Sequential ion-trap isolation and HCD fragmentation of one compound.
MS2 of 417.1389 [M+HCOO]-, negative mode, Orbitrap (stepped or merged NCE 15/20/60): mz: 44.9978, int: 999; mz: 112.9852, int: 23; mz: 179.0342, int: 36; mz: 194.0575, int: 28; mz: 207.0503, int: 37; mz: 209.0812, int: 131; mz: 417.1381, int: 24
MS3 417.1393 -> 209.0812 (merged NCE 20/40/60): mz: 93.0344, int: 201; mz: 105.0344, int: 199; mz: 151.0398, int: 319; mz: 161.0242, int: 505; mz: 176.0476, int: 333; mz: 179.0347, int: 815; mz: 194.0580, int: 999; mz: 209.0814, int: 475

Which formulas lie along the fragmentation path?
C18H25O11- -(C7H12O7)-> C11H13O4-
Chemical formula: C17H24O9. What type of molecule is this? Organic oxygen compounds > Organooxygen compounds > Carbohydrates and carbohydrate conjugates. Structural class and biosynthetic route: Terpenoids > Monoterpenoids. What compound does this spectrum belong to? Syringin. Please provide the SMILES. COc1cc(C=CCO)cc(OC)c1OC1OC(CO)C(O)C(O)C1O. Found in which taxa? Eleutherococcus senticosus, Viscum album, Magnolia obovata, among others.
